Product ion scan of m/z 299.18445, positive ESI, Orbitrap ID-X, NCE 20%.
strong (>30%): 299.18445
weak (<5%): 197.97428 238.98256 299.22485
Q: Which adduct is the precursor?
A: [M+Na]+
Q: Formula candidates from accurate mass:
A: C15H24N4O (+0.8 ppm), C15H32S2 (+2.5 ppm), C12H25FN4O2 (-3.3 ppm)
Q: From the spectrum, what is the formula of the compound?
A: C15H24N4O
Q: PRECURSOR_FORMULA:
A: C15H24N4NaO+
